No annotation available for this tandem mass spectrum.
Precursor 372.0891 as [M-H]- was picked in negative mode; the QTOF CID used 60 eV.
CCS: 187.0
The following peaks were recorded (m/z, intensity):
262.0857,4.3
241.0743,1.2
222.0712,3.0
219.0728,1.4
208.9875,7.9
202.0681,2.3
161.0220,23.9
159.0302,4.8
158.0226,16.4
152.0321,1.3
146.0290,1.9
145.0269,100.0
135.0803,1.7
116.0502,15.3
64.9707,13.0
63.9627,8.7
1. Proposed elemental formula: C17H18F3NO3S
2. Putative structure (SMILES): CCOCc1ccc(CNS(=O)(=O)c2ccc(C(F)(F)F)cc2)cc1
